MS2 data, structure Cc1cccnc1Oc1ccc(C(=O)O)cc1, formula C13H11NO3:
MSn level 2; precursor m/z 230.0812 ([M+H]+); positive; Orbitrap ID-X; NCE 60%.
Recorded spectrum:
# m/z (Th)	Relative	ion
65.038	100	C5H5+
80.049	2	C5H6N+
92.049	40	C6H6N+
95.049	3	C6H7O+
110.060	80	C6H8NO+
111.044	2	C6H7O2+
115.054	2
121.028	5	C7H5O2+
128.062	2
143.073	4	C10H9N+
156.080	3	C11H10N+
184.075	8	C12H10NO+
